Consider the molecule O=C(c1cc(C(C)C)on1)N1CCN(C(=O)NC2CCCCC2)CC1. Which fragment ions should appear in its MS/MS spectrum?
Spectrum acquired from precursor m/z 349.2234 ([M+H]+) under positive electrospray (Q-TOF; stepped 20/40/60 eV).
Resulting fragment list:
224.1400 999
181.0980 372
138.0558 245
137.0717 124
113.0718 74
207.1131 41
139.0545 40
250.1192 22
85.0764 21
CCS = 186.8
